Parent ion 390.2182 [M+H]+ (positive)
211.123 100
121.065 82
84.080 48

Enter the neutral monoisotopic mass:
389.2103
What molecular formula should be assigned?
C24H27N3O2
Write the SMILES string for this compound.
COc1ccc(CCC(=O)N(c2nccc3ccccc23)C2CCCNC2)cc1
Compound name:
R-IMPP
Instrument:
Orbitrap ID-X
Collision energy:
60% (normalized)
